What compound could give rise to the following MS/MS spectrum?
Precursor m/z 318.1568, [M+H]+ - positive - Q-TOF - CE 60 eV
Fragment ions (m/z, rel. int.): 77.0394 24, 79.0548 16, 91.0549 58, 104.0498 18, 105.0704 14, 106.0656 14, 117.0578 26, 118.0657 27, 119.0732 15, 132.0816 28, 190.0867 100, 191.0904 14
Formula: C15H19N5O3
Smiles: CN(Cc1n[nH]c(=O)[nH]1)C(=O)c1ccc(N2CCOCC2)cc1
Name: N-methyl-4-(morpholin-4-yl)-N-[(5-oxo-4,5-dihydro-1H-1,2,4-triazol-3-yl)methyl]benzamide
